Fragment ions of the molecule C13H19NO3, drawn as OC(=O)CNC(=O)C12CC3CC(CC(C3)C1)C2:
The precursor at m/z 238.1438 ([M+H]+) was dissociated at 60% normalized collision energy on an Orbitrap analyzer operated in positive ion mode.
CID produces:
major (above 30% of base peak): 135.1165 [C10H15+]
moderate (5-30%): 93.0696 [C7H9+]	107.0852 [C8H11+]	79.0539 [C6H7+]
minor (below 5%): 67.0539	81.0696 [C6H9+]
